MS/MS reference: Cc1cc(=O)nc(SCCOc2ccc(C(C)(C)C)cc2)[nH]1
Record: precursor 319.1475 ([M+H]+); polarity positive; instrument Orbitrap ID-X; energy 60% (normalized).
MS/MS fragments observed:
169.0430[1.00](C7H9N2OS+)  142.0320[0.41]  110.0597[0.40]  84.0441[0.32]  126.0006[0.18](C5H4NOS+)  103.0321[0.14]  86.0056[0.12]  109.0393[0.12](C5H5N2O+)  42.0337[0.11]  57.0696[0.10](C4H9+)  128.0162[0.07]  67.0175[0.07]  69.0332[0.06]  91.0539[0.05](C7H7+)  105.0697[0.04](C8H9+)
